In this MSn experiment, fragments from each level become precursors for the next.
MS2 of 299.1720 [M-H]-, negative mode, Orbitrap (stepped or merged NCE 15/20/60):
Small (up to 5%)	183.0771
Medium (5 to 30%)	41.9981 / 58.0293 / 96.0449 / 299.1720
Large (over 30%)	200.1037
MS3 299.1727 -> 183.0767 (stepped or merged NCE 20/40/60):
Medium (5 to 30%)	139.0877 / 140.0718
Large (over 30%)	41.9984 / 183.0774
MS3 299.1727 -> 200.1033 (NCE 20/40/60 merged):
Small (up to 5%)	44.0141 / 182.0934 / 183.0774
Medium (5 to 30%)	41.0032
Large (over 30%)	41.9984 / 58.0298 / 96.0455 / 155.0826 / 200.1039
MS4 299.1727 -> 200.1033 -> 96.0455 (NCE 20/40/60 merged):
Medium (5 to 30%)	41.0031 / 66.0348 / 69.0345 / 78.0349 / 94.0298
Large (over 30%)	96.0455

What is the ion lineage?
C13H23N4O4- -(C5H12N2O)-> C8H11N2O3-
C13H23N4O4- -(C5H9NO)-> C8H14N3O3- -(C3H8N2O2)-> C5H6NO-
Q: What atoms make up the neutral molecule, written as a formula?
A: C13H24N4O4
Q: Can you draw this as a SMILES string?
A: CCCCNC(=O)NC(=O)CN1CCCC(O)(C(N)=O)C1
